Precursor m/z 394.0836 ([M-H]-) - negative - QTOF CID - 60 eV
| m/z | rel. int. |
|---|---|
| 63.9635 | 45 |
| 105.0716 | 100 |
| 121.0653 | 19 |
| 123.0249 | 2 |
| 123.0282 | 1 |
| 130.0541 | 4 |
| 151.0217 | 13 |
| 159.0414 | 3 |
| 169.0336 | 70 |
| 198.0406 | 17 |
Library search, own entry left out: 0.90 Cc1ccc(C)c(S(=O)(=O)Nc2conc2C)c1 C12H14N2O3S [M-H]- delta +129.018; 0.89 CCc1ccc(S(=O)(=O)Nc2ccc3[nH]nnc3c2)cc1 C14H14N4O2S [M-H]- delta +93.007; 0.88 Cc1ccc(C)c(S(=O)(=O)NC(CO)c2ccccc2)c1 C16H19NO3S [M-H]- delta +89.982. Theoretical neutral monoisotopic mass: 395.0915. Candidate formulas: C18H16F3N3O2S (-1.7 ppm), C11H22FNO11S (+2.8 ppm), C17H14N7O3P (+3.3 ppm), C17H18ClN3O6 (+6.2 ppm), C10H22ClN3O11 (-8.6 ppm); 176 CHNOPSFCl formulas within 10 ppm. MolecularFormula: C18H16F3N3O2S. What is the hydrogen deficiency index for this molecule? 11. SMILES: Cc1ccc(C)c(S(=O)(=O)Nc2cnn(-c3ccccc3)c2C(F)(F)F)c1.
